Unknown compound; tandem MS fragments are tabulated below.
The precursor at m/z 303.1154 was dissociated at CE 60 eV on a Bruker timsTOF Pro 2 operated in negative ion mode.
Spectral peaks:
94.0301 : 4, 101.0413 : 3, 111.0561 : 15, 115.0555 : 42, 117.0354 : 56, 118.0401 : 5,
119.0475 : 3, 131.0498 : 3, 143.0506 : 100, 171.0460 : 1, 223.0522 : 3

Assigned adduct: [M-H]-. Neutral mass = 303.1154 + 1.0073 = 304.1227 Da.
Formula: C16H17FN2O3, +1.2 ppm, RDBE 9 (one of 45 candidates at 10 ppm).
Subformula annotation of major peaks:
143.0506 C10H7O-, loss of C6H9FN2O2
115.0555 C9H7-, loss of C7H9FN2O3
111.0561 C5H7N2O-, loss of C11H9FO2
94.0301 C5H4NO-, loss of C11H12FNO2
In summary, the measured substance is Cc1oc2ccccc2c1CC(=O)N1CC(F)CC1C(N)=O, of composition C16H17FN2O3.
